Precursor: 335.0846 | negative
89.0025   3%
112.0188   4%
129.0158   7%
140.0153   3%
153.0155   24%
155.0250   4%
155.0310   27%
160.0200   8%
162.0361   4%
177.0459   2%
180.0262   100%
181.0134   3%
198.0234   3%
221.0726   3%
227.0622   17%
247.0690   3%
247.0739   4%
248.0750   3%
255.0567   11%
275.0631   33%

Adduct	[M-H]-
Neutral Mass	336.0922
Candidate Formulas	C16H14F2N2O4 (-0.9 ppm), C19H13F5 (-5.5 ppm), C9H14ClF5N6 (+9.0 ppm), C12H18FN2O6P (+9.6 ppm); 97 CHNOPSFCl formulas within 10 ppm
Formula	C16H14F2N2O4
Fragments	275.0631 C14H9F2N2O2-; 255.0567 C14H8FN2O2-; 227.0622 C13H8FN2O-; 155.0310 C8H5F2O-; 153.0155 C8H3F2O-
Neutral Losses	C2H4O2 (acetic acid) to 275.0631
Rdbe	10
Smiles	Cc1nc(C=Cc2cc(F)c(O)c(F)c2)[nH]c(=O)c1CCC(=O)O
Instrument	Bruker timsTOF Pro 2
Collision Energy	60 eV
Ccs	192.6
